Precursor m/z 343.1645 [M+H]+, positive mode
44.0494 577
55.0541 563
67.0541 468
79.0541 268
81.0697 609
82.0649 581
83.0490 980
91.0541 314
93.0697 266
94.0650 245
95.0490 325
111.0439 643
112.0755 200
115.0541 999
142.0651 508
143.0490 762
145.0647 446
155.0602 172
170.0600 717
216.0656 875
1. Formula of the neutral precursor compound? C19H22N2O4
2. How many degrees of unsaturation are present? 10
3. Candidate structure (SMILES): C(CO)C1(NC(=O)c2noc3c2CCc2ccccc2-3)CCOCC1
4. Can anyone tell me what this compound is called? N-[4-(2-hydroxyethyl)oxan-4-yl]-4H,5H-naphtho[2,1-d][1,2]oxazole-3-carboxamide
5. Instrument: Orbitrap ID-X
6. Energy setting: 60% (normalized)
